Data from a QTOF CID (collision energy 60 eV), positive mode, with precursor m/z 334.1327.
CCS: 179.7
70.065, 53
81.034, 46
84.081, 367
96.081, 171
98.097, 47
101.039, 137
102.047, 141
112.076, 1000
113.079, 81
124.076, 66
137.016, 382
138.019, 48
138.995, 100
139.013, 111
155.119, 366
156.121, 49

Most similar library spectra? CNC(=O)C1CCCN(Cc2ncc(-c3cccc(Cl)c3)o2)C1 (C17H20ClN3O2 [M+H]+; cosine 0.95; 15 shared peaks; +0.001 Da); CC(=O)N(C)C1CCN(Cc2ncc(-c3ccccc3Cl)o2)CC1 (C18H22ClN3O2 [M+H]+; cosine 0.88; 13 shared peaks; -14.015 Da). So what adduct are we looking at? [M+H]+. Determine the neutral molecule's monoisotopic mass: 333.1244. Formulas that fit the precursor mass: C17H20ClN3O2 (+3.1 ppm), C10H22F3N5S2 (-4.3 ppm), C9H25Cl2N7S (-4.5 ppm), C12H26ClFNO4P (-5.3 ppm); 57 CHNOPSFCl formulas within 10 ppm. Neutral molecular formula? C17H20ClN3O2. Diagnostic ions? 84.081 = tetrahydropyridinium (piperidine type). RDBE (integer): 9. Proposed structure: CNC(=O)C1CCCN(Cc2ncc(-c3ccccc3Cl)o2)C1.
